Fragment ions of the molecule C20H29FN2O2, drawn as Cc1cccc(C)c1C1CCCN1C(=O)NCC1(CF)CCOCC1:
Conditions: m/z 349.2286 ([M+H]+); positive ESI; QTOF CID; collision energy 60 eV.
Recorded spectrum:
> 30 %: [159.1175 / 144.0942 [C8H13FO+] / 131.0861 [C7H12FO+] / 129.0707 [C7H10FO+] / 119.0863 [C6H12FO+] / 105.0706 [C5H10FO+] / 70.0660 [C4H8N+]]
